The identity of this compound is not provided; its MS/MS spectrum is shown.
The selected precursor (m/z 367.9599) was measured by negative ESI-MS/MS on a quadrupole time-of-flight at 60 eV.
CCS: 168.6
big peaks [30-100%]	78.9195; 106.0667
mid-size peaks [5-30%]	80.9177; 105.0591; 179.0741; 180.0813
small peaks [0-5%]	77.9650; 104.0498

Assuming [M-H]-, what neutral mass results? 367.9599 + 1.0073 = 368.9672 Da.
The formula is C14H12BrNO4S (+0.4 ppm, RDBE 9).
Interpreting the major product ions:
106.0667 C7H8N-, loss of C7H3BrO4S
105.0591 C7H7N-, loss of C7H4BrO4S
104.0498 C7H6N-, loss of C7H5BrO4S
78.9195 Br-, loss of C14H11NO4S; bromide
Solution: 2-(2-bromobenzenesulfonamido)-5-methylbenzoic acid (C14H12BrNO4S), SMILES O=C(O)c1cc(C)ccc1NS(=O)(=O)c1ccccc1Br.
